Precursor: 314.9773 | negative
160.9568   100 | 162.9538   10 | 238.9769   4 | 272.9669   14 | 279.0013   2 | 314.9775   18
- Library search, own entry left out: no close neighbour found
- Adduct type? [M-H]-
- Candidate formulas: C11HF5N4S (+1.2 ppm), C8H11ClFN2O4PS (-1.2 ppm), C12H10Cl2N2O2S (+1.8 ppm), C7H9F5O4S2 (-5.3 ppm), C15H6ClFN2OS (-8.7 ppm); 89 CHNOPSFCl formulas within 10 ppm
- Which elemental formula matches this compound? C12H10Cl2N2O2S
- Best-matching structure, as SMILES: CC(=O)Nc1nc(COc2cccc(Cl)c2Cl)cs1
- Instrument: Bruker timsTOF Pro 2
- Collision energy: 20 eV
- Collision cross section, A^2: 170.1
